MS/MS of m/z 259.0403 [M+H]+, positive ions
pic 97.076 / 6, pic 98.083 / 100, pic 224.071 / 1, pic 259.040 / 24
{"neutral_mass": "258.0327", "candidate_formulas": "C11H12Cl2N2O (+1.4 ppm), C7H13ClFN2O3P (-2.4 ppm), C9H10F4O2S (-2.9 ppm), C8H13Cl2FN2O2 (-3.1 ppm), C9H11ClN4OS (-4.6 ppm); 18 CHNOPSFCl formulas within 5 ppm", "formula": "C11H12Cl2N2O", "fragments": "98.083 C5H10N2+, 97.076 C5H9N2+", "class": "Halobenzenes", "groups": "benzene ring, aryl chloride", "name": "Lofexidine", "smiles": "CC(Oc1c(Cl)cccc1Cl)C1=NCCN1", "instrument": "Orbitrap ID-X", "collision_energy": "NCE 20"}
